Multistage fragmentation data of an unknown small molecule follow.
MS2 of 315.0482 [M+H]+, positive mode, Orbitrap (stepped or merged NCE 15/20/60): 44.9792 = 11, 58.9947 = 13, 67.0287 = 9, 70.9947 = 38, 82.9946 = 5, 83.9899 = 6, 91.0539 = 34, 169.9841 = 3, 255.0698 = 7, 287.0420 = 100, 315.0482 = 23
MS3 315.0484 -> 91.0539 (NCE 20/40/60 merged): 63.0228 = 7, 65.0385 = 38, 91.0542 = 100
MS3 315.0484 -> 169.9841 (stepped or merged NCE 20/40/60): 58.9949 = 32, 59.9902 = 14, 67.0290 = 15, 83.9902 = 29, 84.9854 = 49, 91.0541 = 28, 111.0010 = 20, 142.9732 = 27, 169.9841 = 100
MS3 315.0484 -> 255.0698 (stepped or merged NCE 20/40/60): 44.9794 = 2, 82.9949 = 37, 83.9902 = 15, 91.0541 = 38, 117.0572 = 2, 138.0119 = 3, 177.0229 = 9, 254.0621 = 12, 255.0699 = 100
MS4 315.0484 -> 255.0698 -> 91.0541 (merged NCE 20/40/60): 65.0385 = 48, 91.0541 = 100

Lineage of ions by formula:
C13H11N6S2+ -(C6H4N6S2)-> C7H7+
C13H11N6S2+ -(N2S)-> C13H11N4S+ -(C6H4N4S)-> C7H7+
- What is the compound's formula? C13H10N6S2
- Enter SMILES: Cc1nnsc1-c1nn2c(Cc3ccccc3)nnc2s1
- Assigned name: 3-benzyl-6-(4-methyl-1,2,3-thiadiazol-5-yl)[1,2,4]triazolo[3,4-b][1,3,4]thiadiazole
